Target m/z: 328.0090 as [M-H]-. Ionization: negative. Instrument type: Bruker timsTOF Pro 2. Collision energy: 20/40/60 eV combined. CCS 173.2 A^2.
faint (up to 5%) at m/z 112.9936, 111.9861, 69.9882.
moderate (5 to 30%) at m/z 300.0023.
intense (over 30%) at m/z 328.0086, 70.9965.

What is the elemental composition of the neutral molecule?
C13H13Cl2N3OS
Top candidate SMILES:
Cc1nnsc1C(=O)NC(C)(C)c1ccc(Cl)c(Cl)c1
What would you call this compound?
N-[2-(3,4-dichlorophenyl)propan-2-yl]-4-methyl-1,2,3-thiadiazole-5-carboxamide
